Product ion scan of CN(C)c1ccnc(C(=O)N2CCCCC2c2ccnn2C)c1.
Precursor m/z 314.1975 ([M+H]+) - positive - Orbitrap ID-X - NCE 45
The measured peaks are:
strong (>30%): 139.086
medium (5-30%): 95.060 121.076 149.107
weak (<5%): 67.054 93.057 94.065 108.080 148.087 167.081 296.187 314.197
